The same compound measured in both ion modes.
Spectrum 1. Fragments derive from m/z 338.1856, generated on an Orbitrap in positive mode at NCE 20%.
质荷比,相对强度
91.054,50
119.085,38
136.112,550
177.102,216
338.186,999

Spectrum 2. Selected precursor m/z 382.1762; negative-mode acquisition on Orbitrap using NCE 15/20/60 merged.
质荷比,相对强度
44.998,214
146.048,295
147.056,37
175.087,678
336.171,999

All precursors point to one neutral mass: 337.1783 from 338.1856 as [M+H]+, 337.1780 from 382.1762 as [M+HCOO]-.
1. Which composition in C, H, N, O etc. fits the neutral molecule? C20H23N3O2
2. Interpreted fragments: from the [M+HCOO]- precursor, 336.171 C20H22N3O2-, 175.087 C10H11N2O-, 147.056 C8H7N2O-, 146.048 C8H6N2O-
3. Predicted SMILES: c1cccc(CCCNC(=O)Nc2ccc3c(c2)CC(=O)N3CC)c1
